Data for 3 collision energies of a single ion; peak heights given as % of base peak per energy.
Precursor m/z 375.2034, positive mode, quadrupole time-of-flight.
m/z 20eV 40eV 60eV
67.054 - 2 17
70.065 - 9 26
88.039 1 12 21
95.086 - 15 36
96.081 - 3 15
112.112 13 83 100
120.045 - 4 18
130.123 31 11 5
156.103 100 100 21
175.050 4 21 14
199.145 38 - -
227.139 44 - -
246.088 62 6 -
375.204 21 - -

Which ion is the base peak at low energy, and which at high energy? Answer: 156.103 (C8H14NO2+) and 112.112 (C7H14N+), respectively.
Adduct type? [M+H]+. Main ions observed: 246.088 C12H12N3O3+; 199.145 C10H19N2O2+; 175.050 C9H7N2O2+; 156.103 C8H14NO2+; 130.123 C7H16NO+; 120.045 C7H6NO+; 112.112 C7H14N+; 96.081 C6H10N+. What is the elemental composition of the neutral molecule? C19H26N4O4. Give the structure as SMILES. o1nc(-c2ccccc2OC)nc1C(C)NC(=O)N1CCC(C(C)O)CC1.
